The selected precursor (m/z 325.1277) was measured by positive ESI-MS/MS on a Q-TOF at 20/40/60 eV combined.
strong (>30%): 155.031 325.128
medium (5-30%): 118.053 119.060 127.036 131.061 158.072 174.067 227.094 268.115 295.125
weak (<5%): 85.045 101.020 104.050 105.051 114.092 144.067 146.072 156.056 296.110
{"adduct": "[M+H]+", "formula": "C15H15F3N4O", "rdbe": "9", "groups": "benzene ring; imidazole; trifluoromethyl", "smiles": "CCC(CC(F)(F)F)c1nc(Cn2cnc3ccccc32)no1"}
